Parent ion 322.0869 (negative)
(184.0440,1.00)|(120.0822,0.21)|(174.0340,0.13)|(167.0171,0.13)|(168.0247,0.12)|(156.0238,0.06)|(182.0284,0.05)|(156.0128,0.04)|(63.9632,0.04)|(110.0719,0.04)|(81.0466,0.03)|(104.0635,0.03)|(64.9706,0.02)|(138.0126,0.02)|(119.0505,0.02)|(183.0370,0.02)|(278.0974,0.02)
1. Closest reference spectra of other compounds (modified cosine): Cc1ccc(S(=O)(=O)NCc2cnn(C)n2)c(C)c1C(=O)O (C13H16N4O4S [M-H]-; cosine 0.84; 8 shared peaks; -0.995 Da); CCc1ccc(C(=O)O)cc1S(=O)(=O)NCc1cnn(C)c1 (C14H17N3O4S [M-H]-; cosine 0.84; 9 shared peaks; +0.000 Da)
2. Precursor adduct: [M-H]-
3. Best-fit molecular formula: C14H17N3O4S
4. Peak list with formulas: 184.0440 C8H10NO2S-, 182.0284 C8H8NO2S-, 174.0340 C5H8N3O2S-, 167.0171 C8H7O2S-, 156.0238 C5H6N3OS-, 156.0128 C6H6NO2S-, 110.0719 C5H8N3-, 63.9632 O2S-
5. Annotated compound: 2-ethyl-5-{[(1-methyl-1H-pyrazol-4-yl)methyl]sulfamoyl}benzoic acid
6. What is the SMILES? CCc1ccc(S(=O)(=O)NCc2cnn(C)c2)cc1C(=O)O
7. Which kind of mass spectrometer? Bruker timsTOF Pro 2
8. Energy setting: 40 eV
9. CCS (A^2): 169.1
